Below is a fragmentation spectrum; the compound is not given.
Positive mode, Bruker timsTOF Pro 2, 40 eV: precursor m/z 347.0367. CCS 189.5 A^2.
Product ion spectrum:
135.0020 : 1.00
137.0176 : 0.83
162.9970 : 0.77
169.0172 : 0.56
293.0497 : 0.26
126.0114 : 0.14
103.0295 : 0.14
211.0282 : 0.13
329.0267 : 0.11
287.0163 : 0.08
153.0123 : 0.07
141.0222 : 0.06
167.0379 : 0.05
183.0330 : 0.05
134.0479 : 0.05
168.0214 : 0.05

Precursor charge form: [M+H]+
Predicted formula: C15H11ClN4O2S
SMILES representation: c1ccnc2sc(C(=O)Nc3ccc(Cl)c(NC(C)=O)c3)nc12
